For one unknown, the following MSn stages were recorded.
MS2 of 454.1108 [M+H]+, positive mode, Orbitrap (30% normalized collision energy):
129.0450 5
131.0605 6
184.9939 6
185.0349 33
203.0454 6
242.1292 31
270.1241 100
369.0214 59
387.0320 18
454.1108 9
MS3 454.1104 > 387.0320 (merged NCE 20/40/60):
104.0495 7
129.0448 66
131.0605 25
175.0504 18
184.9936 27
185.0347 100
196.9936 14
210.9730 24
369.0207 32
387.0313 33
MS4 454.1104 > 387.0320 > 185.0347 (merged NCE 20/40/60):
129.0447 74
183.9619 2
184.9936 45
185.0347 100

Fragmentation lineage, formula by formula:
C22H21ClN5O2S+ -(C2H11O2)-> C20H10ClN5S+
{"formula": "C22H20ClN5O2S", "class": "Indazoles", "smiles": "O=C(Cn1nc(C(=O)N2CCCCC2)c2ccccc21)Nc1nc2ccc(Cl)cc2s1", "name": "N~1~-(6-CHLORO-1,3-BENZOTHIAZOL-2-YL)-2-[3-(PIPERIDINOCARBONYL)-1H-INDAZOL-1-YL]ACETAMIDE"}
